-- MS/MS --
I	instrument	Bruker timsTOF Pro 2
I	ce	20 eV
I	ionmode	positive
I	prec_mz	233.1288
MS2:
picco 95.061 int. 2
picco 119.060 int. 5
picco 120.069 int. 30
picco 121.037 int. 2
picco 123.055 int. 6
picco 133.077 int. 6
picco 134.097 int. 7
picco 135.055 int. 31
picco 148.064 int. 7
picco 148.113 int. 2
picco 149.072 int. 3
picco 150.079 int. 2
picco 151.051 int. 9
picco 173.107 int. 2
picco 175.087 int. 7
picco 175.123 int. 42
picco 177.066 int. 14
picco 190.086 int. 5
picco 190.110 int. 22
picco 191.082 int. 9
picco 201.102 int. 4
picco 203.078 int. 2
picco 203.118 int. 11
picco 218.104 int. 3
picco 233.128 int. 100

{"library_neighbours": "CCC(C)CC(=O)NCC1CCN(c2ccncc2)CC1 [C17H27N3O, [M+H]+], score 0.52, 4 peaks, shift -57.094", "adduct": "[M+H-NH3]+", "formula": "C13H19N3O2", "smiles": "COc1ncc(NC(C)CC2CC2)cc1C(N)=O", "name": "5-[(1-cyclopropylpropan-2-yl)amino]-2-methoxypyridine-3-carboxamide"}
